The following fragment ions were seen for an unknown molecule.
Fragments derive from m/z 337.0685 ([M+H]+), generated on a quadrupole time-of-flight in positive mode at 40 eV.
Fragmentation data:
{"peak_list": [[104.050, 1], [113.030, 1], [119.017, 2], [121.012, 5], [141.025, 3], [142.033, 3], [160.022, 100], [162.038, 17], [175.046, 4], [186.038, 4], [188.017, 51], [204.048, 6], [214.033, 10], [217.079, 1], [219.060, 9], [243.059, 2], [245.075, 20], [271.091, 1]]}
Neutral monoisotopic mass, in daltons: 336.0602
What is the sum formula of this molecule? C15H16N2O3S2
Functional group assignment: amide; sulfone; benzene ring; thiazole
Propose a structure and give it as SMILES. CN(C(=O)c1cnc(-c2ccccc2)s1)C1CCS(=O)(=O)C1
